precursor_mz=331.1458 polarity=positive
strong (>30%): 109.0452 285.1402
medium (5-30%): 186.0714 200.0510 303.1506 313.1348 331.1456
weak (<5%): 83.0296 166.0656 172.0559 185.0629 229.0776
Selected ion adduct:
[M+H]+
Formula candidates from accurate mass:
C18H19FN2O3 (+1.7 ppm), C10H26N4O4S2 (-3.1 ppm), C8H20F2N8O2S (-3.9 ppm), C9H24FN6O2PS (-5.4 ppm), C14H28Cl2O4 (+6.2 ppm); 57 CHNOPSFCl formulas within 10 ppm
Give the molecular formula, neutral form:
C18H19FN2O3
RDBE:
10
Contained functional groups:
carboxylic acid; amide; benzene ring; pyridine; aryl fluoride
Which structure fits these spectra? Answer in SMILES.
CC(C)CN(Cc1ccccc1F)C(=O)c1cc(C(=O)O)ccn1
Which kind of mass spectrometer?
Bruker timsTOF Pro 2
CE:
stepped 20/40/60 eV
Collision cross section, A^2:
178.9
